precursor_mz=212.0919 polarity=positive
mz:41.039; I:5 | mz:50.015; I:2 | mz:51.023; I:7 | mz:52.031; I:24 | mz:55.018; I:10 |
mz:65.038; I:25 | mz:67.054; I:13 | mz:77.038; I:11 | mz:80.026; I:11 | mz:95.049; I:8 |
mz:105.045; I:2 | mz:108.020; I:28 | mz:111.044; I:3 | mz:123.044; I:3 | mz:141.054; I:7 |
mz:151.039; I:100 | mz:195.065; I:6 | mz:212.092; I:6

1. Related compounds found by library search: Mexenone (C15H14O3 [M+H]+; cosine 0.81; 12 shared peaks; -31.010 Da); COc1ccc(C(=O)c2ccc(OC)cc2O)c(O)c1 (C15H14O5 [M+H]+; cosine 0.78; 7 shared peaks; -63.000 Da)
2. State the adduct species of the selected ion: [M+H]+
3. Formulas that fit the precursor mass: C10H13NO4 (+0.8 ppm), C8H15F2NOS (+1.8 ppm), C7H14FNO5 (-4.6 ppm); 4 CHNOPSFCl formulas within 5 ppm
4. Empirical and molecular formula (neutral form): C10H13NO4
5. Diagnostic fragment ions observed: 77.038 = phenyl
6. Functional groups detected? amide, phenol, alcohol, methoxy, benzene ring
7. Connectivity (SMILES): COc1cc(C(=O)NCCO)ccc1O
8. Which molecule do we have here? Bryonamide B
9. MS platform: Orbitrap ID-X, MSn scans merged into one pseudo-MS2
10. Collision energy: NCE 15/20/40/60 merged
